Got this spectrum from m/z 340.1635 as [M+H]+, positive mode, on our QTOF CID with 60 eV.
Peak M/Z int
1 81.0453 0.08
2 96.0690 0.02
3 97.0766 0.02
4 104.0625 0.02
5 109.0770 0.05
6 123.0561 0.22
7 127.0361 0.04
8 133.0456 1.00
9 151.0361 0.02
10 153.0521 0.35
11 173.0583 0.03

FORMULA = C17H20F3N3O
PRECURSOR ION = C17H21F3N3O+
NAME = N-ethyl-1,3-dimethyl-N-{2-[4-(trifluoromethyl)phenyl]ethyl}-1H-pyrazole-5-carboxamide
SMILES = n1(C)nc(C)cc1C(=O)N(CC)CCc1ccc(C(F)(F)F)cc1
